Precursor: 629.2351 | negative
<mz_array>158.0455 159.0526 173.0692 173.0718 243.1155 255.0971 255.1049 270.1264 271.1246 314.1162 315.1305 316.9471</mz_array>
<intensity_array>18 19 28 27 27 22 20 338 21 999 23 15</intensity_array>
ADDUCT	[2M-H]-
FORMULA	C16H17N3O4
SMILES	C1(C(=O)O)CC1C(=O)NCc1ccn(-c2ccc(OC)cc2)n1
NAME	2-({[1-(4-methoxyphenyl)-1H-pyrazol-3-yl]methyl}carbamoyl)cyclopropane-1-carboxylic acid
INSTRUMENT	Bruker timsTOF Pro 2
COLLISION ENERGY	40 eV
CCS	239.3
